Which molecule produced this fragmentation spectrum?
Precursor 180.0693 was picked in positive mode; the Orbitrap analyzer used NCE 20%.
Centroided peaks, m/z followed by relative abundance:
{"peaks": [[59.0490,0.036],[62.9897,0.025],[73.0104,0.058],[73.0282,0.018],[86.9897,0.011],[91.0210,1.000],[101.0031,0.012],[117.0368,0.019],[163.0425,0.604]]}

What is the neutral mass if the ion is [M+H]+? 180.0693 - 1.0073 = 179.0620 Da.
Even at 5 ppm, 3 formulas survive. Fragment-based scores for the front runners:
C4H7F2N5O +0.9 ppm, 36%
C6H13NO3S +2.3 ppm, 99%
C6H11ClFN3 -3.0 ppm, 35%
C4H7F2N5O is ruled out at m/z 91.0210, a fragment that C6H13NO3S explains as C3H7OS+.
On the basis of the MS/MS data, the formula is C6H13NO3S (+2.3 ppm; 1 rings and double bonds).
The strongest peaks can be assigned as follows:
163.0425 C6H11O3S+, loss of ammonia (H3N)
91.0210 C3H7OS+, loss of C3H7NO2
73.0104 C3H5S+, loss of C3H9NO3
59.0490 C3H7O+, loss of C3H7NO2S
Fragment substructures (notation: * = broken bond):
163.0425 *C(CSCCCO)C(=O)O
91.0210 *SCCCO
59.0490 *CCCO
Output: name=Fudosteine; formula=C6H13NO3S; smiles=S(CCCO)CC(N)C(=O)O
Class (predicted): Carboxylic acids and derivatives / Amino acids, peptides, and analogues
